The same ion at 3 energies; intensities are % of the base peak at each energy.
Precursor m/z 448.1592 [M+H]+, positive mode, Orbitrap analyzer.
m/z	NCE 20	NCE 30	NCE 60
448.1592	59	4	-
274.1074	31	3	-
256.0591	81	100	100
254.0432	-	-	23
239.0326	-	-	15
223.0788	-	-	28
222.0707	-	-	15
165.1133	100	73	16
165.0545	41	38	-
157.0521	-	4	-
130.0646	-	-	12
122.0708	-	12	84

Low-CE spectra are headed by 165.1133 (C8H13N4+); high-CE spectra are headed by 256.0591 (C15H11FNS+).
1. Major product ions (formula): 274.1074 C16H12N5+; 256.0591 C15H11FNS+; 254.0432 C15H9FNS+; 239.0326 C15H8FS+; 165.1133 C8H13N4+; 130.0646 C9H8N+; 122.0708 C6H8N3+
2. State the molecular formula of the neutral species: C24H22FN5OS
3. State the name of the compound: 2-{2-[(3-FLUOROPHENYL)SULFANYL]-1H-INDOL-3-YL}-1-[4-(PYRIMIDIN-2-YL)PIPERAZIN-1-YL]ETHAN-1-ONE
4. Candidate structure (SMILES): c1ccc2c(CC(=O)N3CCN(c4ncccn4)CC3)c(Sc3cccc(F)c3)[nH]c2c1
